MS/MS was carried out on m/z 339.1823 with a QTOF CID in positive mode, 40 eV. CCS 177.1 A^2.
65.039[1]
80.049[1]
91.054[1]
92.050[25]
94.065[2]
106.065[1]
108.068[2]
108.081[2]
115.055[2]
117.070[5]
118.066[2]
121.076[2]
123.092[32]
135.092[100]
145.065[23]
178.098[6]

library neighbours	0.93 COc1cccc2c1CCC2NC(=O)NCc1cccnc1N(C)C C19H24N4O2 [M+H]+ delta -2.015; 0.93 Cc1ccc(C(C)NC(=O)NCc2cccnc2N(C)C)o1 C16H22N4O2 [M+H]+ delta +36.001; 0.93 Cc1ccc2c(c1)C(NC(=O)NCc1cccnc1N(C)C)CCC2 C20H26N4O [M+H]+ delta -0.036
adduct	[M+H]+
candidate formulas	C19H22N4O2 (+2.2 ppm), C11H26N6O4S (+4.1 ppm), C15H28ClFN2O3 (-6.6 ppm); 38 CHNOPSFCl formulas within 10 ppm
formula	C19H22N4O2
smiles	CC(NC(=O)NCc1cccnc1N(C)C)c1cc2ccccc2o1
name	3-[(1S)-1-(1-benzofuran-2-yl)ethyl]-1-{[2-(dimethylamino)pyridin-3-yl]methyl}urea
